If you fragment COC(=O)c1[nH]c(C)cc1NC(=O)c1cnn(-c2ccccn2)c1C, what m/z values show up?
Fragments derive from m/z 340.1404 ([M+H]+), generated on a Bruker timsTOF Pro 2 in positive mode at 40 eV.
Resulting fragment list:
tall: 186.067 [C10H8N3O+]
medium: 78.034 [C5H4N+]	145.040
CCS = 181.2
